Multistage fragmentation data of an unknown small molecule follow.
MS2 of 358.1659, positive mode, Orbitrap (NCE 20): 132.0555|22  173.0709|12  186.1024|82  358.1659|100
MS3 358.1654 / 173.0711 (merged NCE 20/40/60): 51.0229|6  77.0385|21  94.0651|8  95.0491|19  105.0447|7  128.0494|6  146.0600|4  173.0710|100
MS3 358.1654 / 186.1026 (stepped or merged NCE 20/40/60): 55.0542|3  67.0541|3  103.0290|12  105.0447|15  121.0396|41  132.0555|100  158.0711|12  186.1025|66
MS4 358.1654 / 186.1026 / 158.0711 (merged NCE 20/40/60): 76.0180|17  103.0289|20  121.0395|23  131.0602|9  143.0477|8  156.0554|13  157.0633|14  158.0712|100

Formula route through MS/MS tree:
C21H20N5O+, minus C11H11N3 gives C10H9N2O+
C21H20N5O+, minus C10H8N2O gives C11H12N3+, minus C2H4 gives C9H8N3+
{"adduct": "[M+H]+", "formula": "C21H19N5O", "smiles": "N#Cc1ccnc(N2CCC(n3nc(-c4ccccc4)ccc3=O)CC2)c1"}
